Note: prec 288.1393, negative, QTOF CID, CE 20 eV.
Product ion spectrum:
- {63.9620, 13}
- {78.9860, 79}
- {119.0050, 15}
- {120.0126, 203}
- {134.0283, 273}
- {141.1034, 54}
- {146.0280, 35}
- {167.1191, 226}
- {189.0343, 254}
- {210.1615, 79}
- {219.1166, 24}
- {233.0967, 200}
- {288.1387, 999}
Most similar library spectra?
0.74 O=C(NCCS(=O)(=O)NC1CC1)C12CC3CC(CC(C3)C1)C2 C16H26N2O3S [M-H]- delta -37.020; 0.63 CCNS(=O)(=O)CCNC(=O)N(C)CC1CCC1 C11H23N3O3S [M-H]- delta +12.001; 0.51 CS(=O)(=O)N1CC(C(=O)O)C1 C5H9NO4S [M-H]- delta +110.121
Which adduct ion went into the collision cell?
[M-H]-
Give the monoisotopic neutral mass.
289.1460
Formulas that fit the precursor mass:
C10H17F2N7O (+1.1 ppm), C12H23N3O3S (+2.0 ppm), C15H19F4N (+4.2 ppm), C12H23F4NS (-7.5 ppm), C13H24NO4P (+7.9 ppm); 18 CHNOPSFCl formulas within 10 ppm
Candidate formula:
C12H23N3O3S
Please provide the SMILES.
CC1CCN(C(=O)NCCS(=O)(=O)NC2CC2)CC1
